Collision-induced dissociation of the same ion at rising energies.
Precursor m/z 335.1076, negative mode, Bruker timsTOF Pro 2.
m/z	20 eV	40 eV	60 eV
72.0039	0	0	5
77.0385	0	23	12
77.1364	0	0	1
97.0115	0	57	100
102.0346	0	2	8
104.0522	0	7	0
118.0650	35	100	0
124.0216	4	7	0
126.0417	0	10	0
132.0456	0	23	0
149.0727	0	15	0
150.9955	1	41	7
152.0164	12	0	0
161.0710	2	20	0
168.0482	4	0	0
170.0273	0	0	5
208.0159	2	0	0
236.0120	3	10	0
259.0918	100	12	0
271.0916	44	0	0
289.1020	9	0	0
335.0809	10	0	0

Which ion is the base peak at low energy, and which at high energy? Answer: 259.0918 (C14H15N2OS-) and 97.0115 (C5H5S-), respectively.
{"adduct": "[M+HCOO]-", "formula": "C15H18N2O2S", "smiles": "Cc1ccsc1CNC(=O)NC(CO)c1ccccc1"}
